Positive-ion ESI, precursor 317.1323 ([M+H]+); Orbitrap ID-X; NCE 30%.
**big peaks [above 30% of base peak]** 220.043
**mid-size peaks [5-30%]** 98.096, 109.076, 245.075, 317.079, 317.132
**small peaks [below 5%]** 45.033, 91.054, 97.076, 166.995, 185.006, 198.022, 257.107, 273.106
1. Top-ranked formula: C17H20N2O2S
2. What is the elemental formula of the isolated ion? C17H21N2O2S+
3. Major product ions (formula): 245.075 C13H13N2OS+, 98.096 C6H12N+
4. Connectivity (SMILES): Cc1ccccc1-c1nc(C(=O)N2CCOCC(C)C2)cs1
